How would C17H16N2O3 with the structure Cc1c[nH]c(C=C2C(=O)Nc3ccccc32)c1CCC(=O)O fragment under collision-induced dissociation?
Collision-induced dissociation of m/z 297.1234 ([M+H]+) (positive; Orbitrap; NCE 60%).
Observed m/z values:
[55.018, 84] [165.070, 216] [182.097, 67] [192.081, 262] [196.076, 399] [207.092, 66] [208.076, 72] [209.107, 281] [210.091, 149] [219.092, 403] [220.076, 1000] [221.071, 86] [222.079, 623] [224.094, 89] [235.087, 68] [237.102, 776]
